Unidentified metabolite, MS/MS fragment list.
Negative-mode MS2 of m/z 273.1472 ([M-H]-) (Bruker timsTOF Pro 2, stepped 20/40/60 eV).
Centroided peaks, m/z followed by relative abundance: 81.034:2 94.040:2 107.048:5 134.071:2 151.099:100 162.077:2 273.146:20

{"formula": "C13H18N6O", "groups": "amide; piperidine; pyrazole", "smiles": "Cn1cc(CC(=O)N2CCCCC2c2nc[nH]n2)cn1"}
